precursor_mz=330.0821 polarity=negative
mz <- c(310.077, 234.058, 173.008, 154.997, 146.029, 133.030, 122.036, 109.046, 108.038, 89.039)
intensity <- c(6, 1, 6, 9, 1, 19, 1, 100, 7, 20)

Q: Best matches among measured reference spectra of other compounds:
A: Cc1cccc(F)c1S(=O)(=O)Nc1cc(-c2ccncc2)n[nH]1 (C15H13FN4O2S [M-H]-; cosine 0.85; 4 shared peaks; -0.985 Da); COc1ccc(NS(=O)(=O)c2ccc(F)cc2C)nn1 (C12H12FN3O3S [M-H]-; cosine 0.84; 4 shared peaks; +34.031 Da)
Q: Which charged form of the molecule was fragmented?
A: [M-H]-
Q: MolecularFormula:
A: C14H18FNO5S
Q: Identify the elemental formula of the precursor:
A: C14H17FNO5S-
Q: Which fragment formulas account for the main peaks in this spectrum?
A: 154.997 C7H4FOS-; 109.046 C7H6F-; 89.039 C7H5-
Q: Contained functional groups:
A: carboxylic acid; methoxy; sulfonamide; benzene ring; pyrrolidine; aryl fluoride
Q: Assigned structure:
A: COCC1(C(=O)O)CCCN1S(=O)(=O)c1cccc(C)c1F
Q: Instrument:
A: Bruker timsTOF Pro 2
Q: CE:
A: 40 eV
Q: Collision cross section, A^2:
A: 166.2
